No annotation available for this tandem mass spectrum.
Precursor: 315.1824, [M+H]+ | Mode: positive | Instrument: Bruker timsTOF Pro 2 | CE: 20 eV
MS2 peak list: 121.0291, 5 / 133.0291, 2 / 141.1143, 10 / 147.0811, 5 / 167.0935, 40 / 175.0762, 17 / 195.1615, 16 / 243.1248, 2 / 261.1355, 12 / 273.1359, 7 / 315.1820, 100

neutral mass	314.1743
formula	C17H22N4O2
rdbe	9
smiles	CC(C)c1nc(NC(=O)c2ccccc2OC2CCC2)n(C)n1
name	2-cyclobutoxy-N-[1-methyl-3-(propan-2-yl)-1H-1,2,4-triazol-5-yl]benzamide
